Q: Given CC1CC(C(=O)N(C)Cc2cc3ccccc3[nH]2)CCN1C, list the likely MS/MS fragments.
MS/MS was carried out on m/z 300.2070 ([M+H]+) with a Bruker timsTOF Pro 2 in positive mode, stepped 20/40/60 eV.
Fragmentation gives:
strong (>30%): 130.0656 [C9H8N+]
medium (5-30%): 300.2076 [C18H26N3O+] 140.1076 [C8H14NO+] 171.1499 [C9H19N2O+] 103.0545
weak (<5%): 77.0386 [C6H5+]
